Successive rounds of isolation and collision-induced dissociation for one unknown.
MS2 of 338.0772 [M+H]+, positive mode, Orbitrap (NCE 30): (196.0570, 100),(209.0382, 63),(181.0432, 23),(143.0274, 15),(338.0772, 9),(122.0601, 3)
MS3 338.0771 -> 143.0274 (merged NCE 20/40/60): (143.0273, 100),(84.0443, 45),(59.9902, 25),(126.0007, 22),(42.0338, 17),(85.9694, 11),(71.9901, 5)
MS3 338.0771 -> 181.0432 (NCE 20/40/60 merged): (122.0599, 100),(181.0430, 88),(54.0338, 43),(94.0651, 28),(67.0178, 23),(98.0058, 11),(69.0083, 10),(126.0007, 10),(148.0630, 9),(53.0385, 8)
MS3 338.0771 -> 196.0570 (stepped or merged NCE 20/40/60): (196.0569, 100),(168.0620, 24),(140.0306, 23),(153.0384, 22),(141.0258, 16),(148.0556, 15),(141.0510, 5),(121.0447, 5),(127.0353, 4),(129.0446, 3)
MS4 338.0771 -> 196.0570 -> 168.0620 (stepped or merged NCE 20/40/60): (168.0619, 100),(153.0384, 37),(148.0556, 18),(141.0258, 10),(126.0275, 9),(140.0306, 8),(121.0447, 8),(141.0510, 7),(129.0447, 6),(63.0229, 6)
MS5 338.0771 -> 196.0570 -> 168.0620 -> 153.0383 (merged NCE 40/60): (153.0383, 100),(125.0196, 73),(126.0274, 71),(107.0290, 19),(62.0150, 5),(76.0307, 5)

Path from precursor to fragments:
C15H14F2N3O2S+ -(C10H7F2NO)-> C5H7N2OS+
C15H14F2N3O2S+ -(C7H5F2NO)-> C8H9N2OS+
C15H14F2N3O2S+ -(C5H6N2OS)-> C10H8F2NO+ -(CO)-> C9H8F2N+ -(CH3)-> C8H5F2N+
{"formula": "C15H13F2N3O2S", "smiles": "Cc1cc(=O)n2c(n1)SCC2CC(=O)Nc1ccc(F)c(F)c1"}
